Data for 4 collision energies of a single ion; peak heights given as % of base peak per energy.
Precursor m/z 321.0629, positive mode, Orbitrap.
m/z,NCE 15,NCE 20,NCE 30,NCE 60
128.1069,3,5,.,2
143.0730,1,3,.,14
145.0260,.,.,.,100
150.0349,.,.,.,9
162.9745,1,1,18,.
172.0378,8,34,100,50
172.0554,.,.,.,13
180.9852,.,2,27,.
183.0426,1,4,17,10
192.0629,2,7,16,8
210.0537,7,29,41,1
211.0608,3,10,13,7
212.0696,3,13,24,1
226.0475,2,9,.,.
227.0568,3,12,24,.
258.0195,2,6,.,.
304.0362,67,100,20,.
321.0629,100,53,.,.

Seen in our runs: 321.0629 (C11H12F3N4O2S+) tops the low-energy scan, 145.0260 (C7H4F3+) tops the high-energy scan.
{"adduct": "[M+H]+", "fragments": "304.0362 C11H9F3N3O2S+; 145.0260 C7H4F3+", "formula": "C11H11F3N4O2S", "smiles": "NS(=O)(=O)CCc1cn(-c2ccccc2C(F)(F)F)nn1"}
